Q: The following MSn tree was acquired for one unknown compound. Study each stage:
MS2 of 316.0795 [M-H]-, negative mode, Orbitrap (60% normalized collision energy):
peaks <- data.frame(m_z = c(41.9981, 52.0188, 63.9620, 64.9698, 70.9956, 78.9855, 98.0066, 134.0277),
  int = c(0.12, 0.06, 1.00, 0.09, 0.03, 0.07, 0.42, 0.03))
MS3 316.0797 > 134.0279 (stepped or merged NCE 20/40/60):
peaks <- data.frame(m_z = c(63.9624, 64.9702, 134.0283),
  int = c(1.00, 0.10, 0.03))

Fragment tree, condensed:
C12H18N3O3S2- -(C8H10N2OS)-> C4H8NO2S-
Top-ranked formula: C12H19N3O3S2. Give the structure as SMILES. CCC(NC(=O)N1CCS(=O)(=O)CC1)c1nc(C)cs1. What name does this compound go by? N-[1-(4-methyl-1,3-thiazol-2-yl)propyl]-1,1-dioxo-1lambda6-thiomorpholine-4-carboxamide.
